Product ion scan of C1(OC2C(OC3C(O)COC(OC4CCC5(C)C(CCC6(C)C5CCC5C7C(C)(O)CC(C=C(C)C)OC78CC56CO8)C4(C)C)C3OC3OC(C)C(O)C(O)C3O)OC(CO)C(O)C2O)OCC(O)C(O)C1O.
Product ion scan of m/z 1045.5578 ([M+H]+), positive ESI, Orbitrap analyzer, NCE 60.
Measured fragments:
ProductMz	height	ion
67.054	0.24	C5H7+
69.033	0.39	C4H5O+
71.049	0.51	C4H7O+
73.028	0.24	C3H5O2+
81.069	0.50	C6H9+
83.049	0.41	C5H7O+
85.028	1.00	C4H5O2+
91.054	0.29
93.070	0.29	C7H9+
95.085	0.36	C7H11+
97.028	0.44	C5H5O2+
105.070	0.35	C8H9+
107.085	0.44	C8H11+
109.101	0.28	C8H13+
119.085	0.37
121.101	0.32
123.116	0.23
133.101	0.31
135.117	0.23
145.101	0.21
